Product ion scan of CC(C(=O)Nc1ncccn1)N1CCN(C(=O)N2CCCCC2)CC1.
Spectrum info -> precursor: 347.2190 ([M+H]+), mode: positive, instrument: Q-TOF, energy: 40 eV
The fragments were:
below 5% at m/z 84.0809	122.0361	122.0715.
5-30% at m/z 69.0697	113.1076	150.0670.
above 30% of base peak at m/z 112.0760	139.0871	224.1762.
